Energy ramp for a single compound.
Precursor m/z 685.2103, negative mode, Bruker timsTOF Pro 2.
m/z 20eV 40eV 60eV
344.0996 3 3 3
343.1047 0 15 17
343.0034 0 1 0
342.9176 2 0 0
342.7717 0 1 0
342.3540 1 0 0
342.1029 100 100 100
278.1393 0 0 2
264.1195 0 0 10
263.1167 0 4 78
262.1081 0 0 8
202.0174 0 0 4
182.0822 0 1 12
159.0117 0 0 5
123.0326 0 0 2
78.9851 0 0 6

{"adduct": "[2M-H]-", "fragments": "342.1029 C15H20NO6S-; 182.0822 C9H12NO3-", "formula": "C15H21NO6S", "smiles": "CC1(NC(=O)c2ccc(CS(C)(=O)=O)o2)CCCCC1C(=O)O", "name": "2-[5-(methanesulfonylmethyl)furan-2-amido]-2-methylcyclohexane-1-carboxylic acid"}
